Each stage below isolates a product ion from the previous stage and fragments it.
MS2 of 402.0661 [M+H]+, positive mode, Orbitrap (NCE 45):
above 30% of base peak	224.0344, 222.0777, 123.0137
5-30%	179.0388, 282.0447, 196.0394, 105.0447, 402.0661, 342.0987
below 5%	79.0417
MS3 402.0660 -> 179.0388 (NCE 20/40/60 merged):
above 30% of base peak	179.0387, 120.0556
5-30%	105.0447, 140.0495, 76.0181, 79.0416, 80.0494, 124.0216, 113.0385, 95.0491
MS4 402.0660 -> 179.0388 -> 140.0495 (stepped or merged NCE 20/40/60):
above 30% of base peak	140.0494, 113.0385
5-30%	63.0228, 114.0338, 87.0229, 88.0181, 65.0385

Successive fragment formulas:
C20H12N5O3S+ -(C13H5NO3)-> C7H7N4S+
Q: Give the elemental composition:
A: C20H11N5O3S
Q: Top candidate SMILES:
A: N=C1C(=Cc2coc3ccccc3c2=O)C(=O)N=C2SC(c3ccncc3)=NN12
